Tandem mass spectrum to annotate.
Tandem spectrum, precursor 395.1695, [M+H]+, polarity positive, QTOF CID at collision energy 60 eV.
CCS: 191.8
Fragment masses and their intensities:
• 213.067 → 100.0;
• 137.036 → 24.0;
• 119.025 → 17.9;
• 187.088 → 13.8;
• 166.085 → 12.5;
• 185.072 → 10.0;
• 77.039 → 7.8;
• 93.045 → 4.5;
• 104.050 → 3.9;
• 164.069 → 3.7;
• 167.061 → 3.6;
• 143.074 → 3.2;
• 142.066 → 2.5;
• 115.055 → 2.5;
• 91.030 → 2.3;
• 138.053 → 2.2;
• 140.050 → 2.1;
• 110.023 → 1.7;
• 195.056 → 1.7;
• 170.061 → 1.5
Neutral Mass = 394.1617
Precursor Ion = C19H22F3N4O2+
Formula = C19H21F3N4O2
Name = 1-(2-phenoxypyridin-4-yl)-3-{[1-(2,2,2-trifluoroethyl)pyrrolidin-3-yl]methyl}urea
Smiles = C1(CNC(=O)Nc2ccnc(Oc3ccccc3)c2)CCN(CC(F)(F)F)C1
